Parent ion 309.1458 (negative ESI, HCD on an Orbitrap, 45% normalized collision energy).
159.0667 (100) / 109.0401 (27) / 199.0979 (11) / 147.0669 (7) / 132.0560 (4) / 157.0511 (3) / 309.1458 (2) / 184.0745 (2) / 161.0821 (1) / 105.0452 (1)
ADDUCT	[M-H]-
FORMULA	C16H18N6O
FRAGMENTS	199.0979 C11H11N4-; 159.0667 C8H7N4-; 147.0669 C7H7N4-; 132.0560 C7H6N3-; 109.0401 C5H5N2O-
SMILES	Cc1ccc(=O)n(CC2CN(c3ncnc4cc(C)[nH]c34)C2)n1
